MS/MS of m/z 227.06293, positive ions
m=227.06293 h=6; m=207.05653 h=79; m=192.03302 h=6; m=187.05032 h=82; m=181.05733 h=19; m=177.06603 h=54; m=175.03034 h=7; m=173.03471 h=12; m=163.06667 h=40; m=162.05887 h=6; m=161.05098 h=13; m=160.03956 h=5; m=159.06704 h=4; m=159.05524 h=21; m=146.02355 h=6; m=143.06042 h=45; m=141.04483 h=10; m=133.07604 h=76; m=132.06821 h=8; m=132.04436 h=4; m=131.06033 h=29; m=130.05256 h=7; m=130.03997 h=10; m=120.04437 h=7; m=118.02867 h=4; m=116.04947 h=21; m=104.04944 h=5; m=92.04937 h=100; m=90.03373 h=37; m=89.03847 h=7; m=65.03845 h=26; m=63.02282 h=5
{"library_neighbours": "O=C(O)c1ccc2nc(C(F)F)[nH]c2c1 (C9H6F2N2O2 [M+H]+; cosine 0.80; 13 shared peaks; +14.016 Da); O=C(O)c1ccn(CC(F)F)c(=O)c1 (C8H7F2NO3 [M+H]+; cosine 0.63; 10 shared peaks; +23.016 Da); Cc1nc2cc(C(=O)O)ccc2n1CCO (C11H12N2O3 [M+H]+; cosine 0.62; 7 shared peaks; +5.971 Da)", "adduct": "[M+H]+", "neutral_mass": "226.0554", "formula": "C10H8F2N2O2", "fragments": "207.05653 C10H8FN2O2+, 187.05032 C10H7N2O2+, 133.07604 C8H9N2+", "smiles": "Cn1c(C(F)F)nc2cc(C(=O)O)ccc21", "instrument": "Orbitrap ID-X", "collision_energy": "NCE 60"}
